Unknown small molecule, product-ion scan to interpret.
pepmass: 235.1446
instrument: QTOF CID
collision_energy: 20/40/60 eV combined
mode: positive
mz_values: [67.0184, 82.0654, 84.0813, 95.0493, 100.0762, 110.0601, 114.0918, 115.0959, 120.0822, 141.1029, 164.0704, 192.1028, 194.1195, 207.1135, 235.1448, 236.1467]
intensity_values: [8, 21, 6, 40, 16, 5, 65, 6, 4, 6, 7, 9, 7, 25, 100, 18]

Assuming [M+H-CH3OH]+, what neutral mass results? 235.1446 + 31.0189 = 266.1635 Da.
12 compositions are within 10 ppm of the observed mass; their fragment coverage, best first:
C14H22N2O3 +1.9 ppm, 88%
C8H23N6O2P +5.7 ppm, 87%
C7H19FN8O2 +7.7 ppm, 71%
C11H23FN2O4 -2.4 ppm, 65%
C7H22N8OS -0.7 ppm, 28%
Second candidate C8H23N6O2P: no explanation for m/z 194.1195. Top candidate C14H22N2O3: C11H16NO2+.
Since C14H22N2O3 explains more fragment intensity than any rival, it was chosen (+1.9 ppm, RDBE 5).
Fragments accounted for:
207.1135 C11H15N2O2+, loss of ethylene (C2H4)
192.1028 C11H14NO2+, loss of C2H5N
114.0918 C6H12NO+, loss of C7H7NO
100.0762 C5H10NO+, loss of C8H9NO
95.0493 C6H7O+, loss of C7H12N2O
82.0654 C5H8N+, loss of C8H11NO2
67.0184 C4H3O+, loss of C9H16N2O
Portions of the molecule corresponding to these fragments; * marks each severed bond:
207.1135 *NC(=O)C1(*)CCCN1C(=O)C=C1CCC1
114.0918 *N1CCCC1(*)COC
95.0493 *C(=O)C=C1CCC1
Matched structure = 1-(2-cyclobutylideneacetyl)-2-(methoxymethyl)-N-methylpyrrolidine-2-carboxamide, C14H22N2O3, CNC(=O)C1(COC)CCCN1C(=O)C=C1CCC1
